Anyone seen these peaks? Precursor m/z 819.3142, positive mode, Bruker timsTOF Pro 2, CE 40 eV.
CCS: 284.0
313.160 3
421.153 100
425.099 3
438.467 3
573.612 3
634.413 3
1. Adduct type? [2M+Na]+
2. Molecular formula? C20H23ClN6O
